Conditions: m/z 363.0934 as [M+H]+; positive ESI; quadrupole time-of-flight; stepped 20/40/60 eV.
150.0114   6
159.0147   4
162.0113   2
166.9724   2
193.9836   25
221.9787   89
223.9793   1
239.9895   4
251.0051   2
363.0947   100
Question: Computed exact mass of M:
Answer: 362.0856
Question: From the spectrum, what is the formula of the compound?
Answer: C18H19ClN2O2S
Question: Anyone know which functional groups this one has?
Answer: amide; benzene ring; pyrrolidine; thiazole; aryl chloride
Question: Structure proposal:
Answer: O=C(c1csc(-c2ccccc2Cl)n1)N1CCC2(CCCOC2)C1
